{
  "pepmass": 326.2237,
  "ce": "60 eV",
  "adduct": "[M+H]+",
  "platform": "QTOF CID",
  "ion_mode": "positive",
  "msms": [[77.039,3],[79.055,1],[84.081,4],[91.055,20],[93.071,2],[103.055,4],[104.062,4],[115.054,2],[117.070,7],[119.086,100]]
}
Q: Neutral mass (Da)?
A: 325.2154
Q: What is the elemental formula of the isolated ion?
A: C20H28N3O+
Q: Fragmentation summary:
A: 119.086 C9H11+; 117.070 C9H9+; 91.055 C7H7+
Q: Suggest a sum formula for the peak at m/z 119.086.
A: C9H11+
Q: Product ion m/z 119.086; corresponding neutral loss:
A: C11H17N3O
Q: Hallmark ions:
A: 91.055 = benzyl/tropylium, 77.039 = phenyl
Q: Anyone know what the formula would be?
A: C20H27N3O
Q: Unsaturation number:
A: 9
Q: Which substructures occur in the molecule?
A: amide, benzene ring, pyrrolidine, imidazole
Q: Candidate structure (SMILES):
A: Cc1ccc(CCC(=O)N2CCCC2Cn2ccnc2C)c(C)c1
